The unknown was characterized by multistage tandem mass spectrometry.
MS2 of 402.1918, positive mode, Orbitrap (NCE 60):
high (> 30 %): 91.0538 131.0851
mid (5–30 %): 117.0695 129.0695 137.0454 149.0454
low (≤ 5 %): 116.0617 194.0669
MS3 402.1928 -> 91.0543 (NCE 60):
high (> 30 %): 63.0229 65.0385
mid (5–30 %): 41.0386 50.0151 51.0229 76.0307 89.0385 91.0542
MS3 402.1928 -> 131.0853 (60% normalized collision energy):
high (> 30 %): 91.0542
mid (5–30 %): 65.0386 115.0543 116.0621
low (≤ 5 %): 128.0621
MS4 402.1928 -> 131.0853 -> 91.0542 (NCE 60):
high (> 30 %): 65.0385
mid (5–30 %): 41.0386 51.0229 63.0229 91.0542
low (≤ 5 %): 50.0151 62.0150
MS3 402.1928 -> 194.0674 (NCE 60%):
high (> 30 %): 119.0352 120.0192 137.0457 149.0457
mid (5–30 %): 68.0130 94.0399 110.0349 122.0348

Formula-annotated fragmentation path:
C23H24N5O2+ -(C16H17N5O2)-> C7H7+
C23H24N5O2+ -(C13H13N5O2)-> C10H11+ -(C3H4)-> C7H7+
C23H24N5O2+ -(C16H16)-> C7H8N5O2+
Adduct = [M+H]+
Formula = C23H23N5O2
Smiles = O=C(Cn1ncc2c(=O)[nH]cnc21)NC(CCCc1ccccc1)c1ccccc1
